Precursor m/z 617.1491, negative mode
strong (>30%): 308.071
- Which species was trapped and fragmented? [2M-H]-
- Assigned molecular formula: C13H15N3O4S
- Instrument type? Bruker timsTOF Pro 2
- CE: 20 eV
- CCS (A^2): 243.1
